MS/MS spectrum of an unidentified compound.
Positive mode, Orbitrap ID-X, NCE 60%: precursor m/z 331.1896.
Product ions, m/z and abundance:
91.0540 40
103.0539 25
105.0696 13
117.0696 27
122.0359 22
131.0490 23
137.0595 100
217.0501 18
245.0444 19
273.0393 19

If [M+H]+ is correct, the neutral compound is 331.1896 - 1.0073 = 330.1823 Da.
We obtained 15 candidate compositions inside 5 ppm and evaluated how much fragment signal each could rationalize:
C14H27N4O3P +0.7 ppm, 74%
C13H23FN6O3 +2.3 ppm, 74%
C20H26O4 -2.4 ppm, 82%
C13H26N6O2S -4.5 ppm, 80%
The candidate C20H26O4 wins on explained fragment intensity; error -2.4 ppm, RDBE 8.
Fragments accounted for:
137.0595 C8H9O2+, loss of C12H18O2
131.0490 C9H7O+, loss of C11H20O3
117.0696 C9H9+, loss of C11H18O4
103.0539 C8H7+, loss of C12H20O4
91.0540 C7H7+, loss of C13H20O4; benzyl/tropylium
Taken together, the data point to 1-(4-hydroxy-3-methoxyphenyl)-7-phenylheptane-3,5-diol (C20H26O4; c1ccccc1CCC(O)CC(O)CCc1ccc(O)c(OC)c1).
Metabolite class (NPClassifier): Shikimates and Phenylpropanoids > Diarylheptanoids > Linear diarylheptanoids
Typical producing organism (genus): Alpinia
